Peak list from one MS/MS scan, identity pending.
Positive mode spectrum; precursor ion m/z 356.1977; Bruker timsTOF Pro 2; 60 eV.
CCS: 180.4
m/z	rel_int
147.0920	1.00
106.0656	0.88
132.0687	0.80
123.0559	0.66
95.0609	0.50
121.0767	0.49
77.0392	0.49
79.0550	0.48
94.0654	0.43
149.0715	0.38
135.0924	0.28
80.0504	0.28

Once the [M+H]+ adduct is accounted for, M = 356.1977 - 1.0073 = 355.1904 Da.
43 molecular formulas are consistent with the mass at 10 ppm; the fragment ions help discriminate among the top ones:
C13H25N9OS +0.4 ppm, 100%
C17H26FN3O4 -0.9 ppm, 100%
C20H25N3O3 +2.3 ppm, 100%
C15H26ClN7O +4.8 ppm, 100%
Parsimony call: C20H25N3O3 (+2.3 ppm, RDBE 10) beats C13H25N9OS, which covers the fragments equally but needs more heteroatom kinds.
Interpreting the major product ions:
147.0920 C9H11N2+, loss of C11H15NO3
132.0687 C8H8N2+, loss of C12H18NO3
123.0559 C6H7N2O+, loss of C14H19NO2
121.0767 C7H9N2+, loss of C13H17NO3
106.0656 C7H8N+, loss of C13H18N2O3
95.0609 C5H7N2+, loss of C15H19NO3
77.0392 C6H5+, loss of C14H21N3O3; phenyl
The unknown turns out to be 2-methyl-4-[1-methyl-3-(oxan-4-yl)-1H-pyrazole-4-carbonyl]-2,3,4,5-tetrahydro-1,4-benzoxazepine; its formula is C20H25N3O3 and its SMILES is C1C(C)Oc2ccccc2CN1C(=O)c1cn(C)nc1C1CCOCC1.
